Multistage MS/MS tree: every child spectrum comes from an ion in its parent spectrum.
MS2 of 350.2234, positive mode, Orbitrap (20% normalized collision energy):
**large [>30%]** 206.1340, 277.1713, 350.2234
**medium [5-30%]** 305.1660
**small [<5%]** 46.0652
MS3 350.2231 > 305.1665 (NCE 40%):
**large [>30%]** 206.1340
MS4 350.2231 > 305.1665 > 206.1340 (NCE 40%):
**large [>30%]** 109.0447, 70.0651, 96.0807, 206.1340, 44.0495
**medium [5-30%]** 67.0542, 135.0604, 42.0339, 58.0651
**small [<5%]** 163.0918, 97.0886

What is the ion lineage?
C19H29FN3O2+ -(C2H7N)-> C17H22FN2O2+ -(C4H5NO2)-> C13H17FN+
ADDUCT: [M+H]+
FORMULA: C19H28FN3O2
SMILES: CC(NC(=O)CN1CCC(Cc2cccc(F)c2)CC1)C(=O)N(C)C
